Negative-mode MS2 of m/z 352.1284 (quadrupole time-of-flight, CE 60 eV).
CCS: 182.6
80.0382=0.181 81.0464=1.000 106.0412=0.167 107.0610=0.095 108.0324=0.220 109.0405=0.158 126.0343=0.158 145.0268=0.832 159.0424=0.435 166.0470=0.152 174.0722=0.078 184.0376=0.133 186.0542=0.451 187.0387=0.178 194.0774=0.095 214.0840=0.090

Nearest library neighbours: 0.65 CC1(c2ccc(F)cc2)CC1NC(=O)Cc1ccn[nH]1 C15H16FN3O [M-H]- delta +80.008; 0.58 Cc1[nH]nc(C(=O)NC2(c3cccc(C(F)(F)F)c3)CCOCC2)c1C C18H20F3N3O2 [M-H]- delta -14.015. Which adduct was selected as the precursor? [M-H]-. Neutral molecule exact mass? 353.1351. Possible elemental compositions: C17H18F3N3O2 (+1.6 ppm), C13H20N7O3P (-2.4 ppm), C10H21FN7O4P (-5.6 ppm), C14H27NO5S2 (+7.4 ppm), C9H19F4N5O5 (+9.8 ppm); 70 CHNOPSFCl formulas within 10 ppm. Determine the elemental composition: C17H18F3N3O2. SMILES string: Cc1[nH]ncc1C(=O)N1CC(c2cccc(C(F)(F)F)c2)OCC1C. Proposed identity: 5-methyl-4-(5-methyl-1H-pyrazole-4-carbonyl)-2-[3-(trifluoromethyl)phenyl]morpholine.
